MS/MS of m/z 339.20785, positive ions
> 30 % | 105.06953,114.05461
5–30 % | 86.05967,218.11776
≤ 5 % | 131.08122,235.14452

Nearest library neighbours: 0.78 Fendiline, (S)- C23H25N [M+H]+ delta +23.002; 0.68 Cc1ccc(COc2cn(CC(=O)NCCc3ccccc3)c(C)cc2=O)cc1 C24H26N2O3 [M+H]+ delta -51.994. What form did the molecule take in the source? [M+H]+. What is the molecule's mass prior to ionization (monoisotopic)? 338.1994. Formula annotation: C21H26N2O2. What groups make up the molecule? amide, benzene ring. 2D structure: CC(NC(=O)CCCC(=O)NC(C)c1ccccc1)c1ccccc1. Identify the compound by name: N,N'-bis(1-phenylethyl)pentanediamide. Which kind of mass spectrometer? Orbitrap ID-X. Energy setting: 30% (normalized).
